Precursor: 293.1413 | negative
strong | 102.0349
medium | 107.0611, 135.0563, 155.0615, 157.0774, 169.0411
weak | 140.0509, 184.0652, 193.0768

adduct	[M-H]-
neutral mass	294.1481
candidate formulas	C17H18N4O (+1.8 ppm), C9H19F5N4O (+2.3 ppm), C16H23ClN2O (-4.5 ppm), C10H15FN10 (+7.0 ppm); 21 CHNOPSFCl formulas within 10 ppm
formula	C17H18N4O
smiles	CC(Cc1cnc[nH]1)C(=O)NC1(c2cccc(C#N)c2)CC1
name	N-[1-(3-cyanophenyl)cyclopropyl]-3-(1H-imidazol-5-yl)-2-methylpropanamide
instrument	Bruker timsTOF Pro 2
collision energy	40 eV
ccs	173.5
